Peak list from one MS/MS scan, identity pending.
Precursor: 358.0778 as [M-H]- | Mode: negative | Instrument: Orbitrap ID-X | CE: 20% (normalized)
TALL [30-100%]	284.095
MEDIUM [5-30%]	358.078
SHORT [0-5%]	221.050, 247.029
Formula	C16H14FN5O2S
Smiles	Cc1nc2nc(SCC(=O)Nc3ccc(F)cc3)[nH]c(=O)c2nc1C
